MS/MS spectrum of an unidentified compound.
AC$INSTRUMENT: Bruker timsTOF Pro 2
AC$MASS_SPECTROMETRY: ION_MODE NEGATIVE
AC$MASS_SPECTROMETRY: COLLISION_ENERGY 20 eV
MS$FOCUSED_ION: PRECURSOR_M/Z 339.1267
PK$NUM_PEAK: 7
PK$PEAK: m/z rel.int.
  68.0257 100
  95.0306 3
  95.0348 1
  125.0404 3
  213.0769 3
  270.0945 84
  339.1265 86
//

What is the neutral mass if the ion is [M-H]-? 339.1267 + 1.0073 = 340.1340 Da.
Mass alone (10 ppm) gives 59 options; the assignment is C18H17FN4O2, error +1.2 ppm, RDBE 12.
Diagnostic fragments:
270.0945 C16H13FNO2-, loss of C2H3N3
95.0306 C6H4F-, loss of C12H12N4O2
68.0257 C2H2N3-, loss of C16H14FNO2
Interpreted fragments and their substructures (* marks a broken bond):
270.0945 *CC(NC(=O)c1cc(F)ccc1OC)c1ccccc1
95.0306 *c1ccc(F)cc1*
68.0257 *n1cncn1
Formula C18H17FN4O2 - structure COc1ccc(F)cc1C(=O)NC(Cn1cncn1)c1ccccc1.
